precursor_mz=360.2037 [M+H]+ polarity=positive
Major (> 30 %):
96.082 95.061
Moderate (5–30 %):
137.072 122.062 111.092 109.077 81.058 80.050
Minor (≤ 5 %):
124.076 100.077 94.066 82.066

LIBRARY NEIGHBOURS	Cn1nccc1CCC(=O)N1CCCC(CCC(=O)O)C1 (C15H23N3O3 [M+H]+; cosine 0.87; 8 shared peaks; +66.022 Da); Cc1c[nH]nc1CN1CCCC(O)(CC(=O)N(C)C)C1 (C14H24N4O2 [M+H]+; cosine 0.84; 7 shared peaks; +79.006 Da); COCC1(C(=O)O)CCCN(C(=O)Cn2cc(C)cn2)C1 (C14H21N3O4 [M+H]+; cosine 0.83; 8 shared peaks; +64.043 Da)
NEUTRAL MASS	359.1957
CANDIDATE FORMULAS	C18H25N5O3 (+1.9 ppm), C16H30N3O4P (-2.7 ppm), C14H29F3N3O2P (+4.1 ppm), C16H22FN9 (-5.0 ppm), C15H31F2NO4S (+6.2 ppm); 39 CHNOPSFCl formulas within 10 ppm
FORMULA	C18H25N5O3
FRAGMENTS	137.072 C7H9N2O+, 122.062 C7H8NO+, 111.092 C6H11N2+, 109.077 C6H9N2+, 96.082 C6H10N+, 95.061 C5H7N2+, 81.058 C5H7N+, 80.050 C5H6N+
SMILES	Cn1nccc1CCC(=O)N1CCCC(O)(Cc2nc(C3CC3)no2)C1
INSTRUMENT	Bruker timsTOF Pro 2
COLLISION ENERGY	60 eV
CCS	178.3
